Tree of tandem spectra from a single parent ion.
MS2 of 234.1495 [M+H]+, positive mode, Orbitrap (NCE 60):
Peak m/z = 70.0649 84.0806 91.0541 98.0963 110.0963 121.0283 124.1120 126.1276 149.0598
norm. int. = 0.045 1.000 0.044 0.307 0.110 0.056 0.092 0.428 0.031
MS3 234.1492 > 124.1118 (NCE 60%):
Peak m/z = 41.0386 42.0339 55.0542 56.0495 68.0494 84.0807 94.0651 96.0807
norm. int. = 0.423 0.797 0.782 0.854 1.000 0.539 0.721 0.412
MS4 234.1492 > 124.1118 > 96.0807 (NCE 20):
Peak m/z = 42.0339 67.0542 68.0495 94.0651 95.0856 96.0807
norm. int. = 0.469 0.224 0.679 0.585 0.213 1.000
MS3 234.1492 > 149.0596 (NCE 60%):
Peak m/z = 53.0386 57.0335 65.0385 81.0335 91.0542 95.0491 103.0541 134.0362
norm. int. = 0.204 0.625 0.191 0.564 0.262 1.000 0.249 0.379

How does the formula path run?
C14H20NO2+ -(C6H6O2)-> C8H14N+ -(C2H4)-> C6H10N+
C14H20NO2+ -(C5H11N)-> C9H9O2+
Neutral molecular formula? C14H19NO2. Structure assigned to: Piperoxan. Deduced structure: c1ccc2c(c1)OCC(CN1CCCCC1)O2.
